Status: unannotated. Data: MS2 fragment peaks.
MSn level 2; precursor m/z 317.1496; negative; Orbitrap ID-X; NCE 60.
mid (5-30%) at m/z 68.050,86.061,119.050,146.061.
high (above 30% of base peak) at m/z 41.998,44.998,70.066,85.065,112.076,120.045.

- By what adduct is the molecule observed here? [M-H]-
- Exact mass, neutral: 318.1580
- Major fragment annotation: 146.061 C9H8NO-; 120.045 C7H6NO-; 112.076 C6H10NO-; 85.065 C5H9O-; 70.066 C4H8N-; 68.050 C4H6N-; 44.998 CHO2-; 41.998 CNO-
- Interpret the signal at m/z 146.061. C9H8NO-
- Which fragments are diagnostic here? 41.998 = cyanate
- Empirical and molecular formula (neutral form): C17H22N2O4
- Groups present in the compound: carboxylic acid; amide; benzene ring
- Best-matching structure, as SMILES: CC(C)C(=O)N1CCCN(C(=O)c2cccc(C(=O)O)c2)CC1
